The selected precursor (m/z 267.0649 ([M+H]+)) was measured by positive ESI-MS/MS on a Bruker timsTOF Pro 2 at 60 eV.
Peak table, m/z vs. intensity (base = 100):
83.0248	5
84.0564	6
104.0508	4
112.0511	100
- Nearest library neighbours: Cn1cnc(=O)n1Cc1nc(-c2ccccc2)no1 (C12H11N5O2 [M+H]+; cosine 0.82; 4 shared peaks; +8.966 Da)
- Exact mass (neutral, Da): 266.0571
- Provide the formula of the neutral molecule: C11H11ClN4O2
- Main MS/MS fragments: 112.0511 C4H6N3O+, 104.0508 C7H6N+, 84.0564 C3H6N3+, 83.0248 C3H3N2O+
- Best-matching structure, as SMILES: Cn1ncn(CC(=O)Nc2cccc(Cl)c2)c1=O
